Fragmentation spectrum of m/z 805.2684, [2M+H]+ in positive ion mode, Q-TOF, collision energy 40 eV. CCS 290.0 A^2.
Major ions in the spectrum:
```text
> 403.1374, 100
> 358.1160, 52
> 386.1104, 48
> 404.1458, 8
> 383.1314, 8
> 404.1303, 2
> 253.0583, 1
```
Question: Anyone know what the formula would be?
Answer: C20H17F3N4O2
Question: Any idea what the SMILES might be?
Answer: Cc1ccccc1-n1ncc(C(=O)Nc2ccc(CC(N)=O)cc2)c1C(F)(F)F
